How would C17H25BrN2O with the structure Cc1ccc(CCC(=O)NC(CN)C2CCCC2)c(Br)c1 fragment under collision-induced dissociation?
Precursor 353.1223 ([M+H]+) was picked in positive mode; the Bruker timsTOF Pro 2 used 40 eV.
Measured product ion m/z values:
strong (>30%): 182.981 [C8H8Br+] 196.996 [C9H10Br+]
medium (5-30%): 95.086 [C7H11+] 112.113 [C7H14N+] 118.079 [C9H10+] 224.992 [C10H10BrO+] 242.018 [C10H13BrNO+] 336.096 [C17H23BrNO+]
weak (<5%): 117.071 [C9H9+]
